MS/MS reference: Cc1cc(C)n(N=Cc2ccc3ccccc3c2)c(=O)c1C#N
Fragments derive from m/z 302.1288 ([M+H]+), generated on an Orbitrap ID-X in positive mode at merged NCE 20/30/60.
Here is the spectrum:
[80.049] 54
[104.049] 54
[127.054] 103
[131.060] 85
[145.065] 445
[149.071] 1000
[154.065] 542
[155.060] 636
[302.129] 183
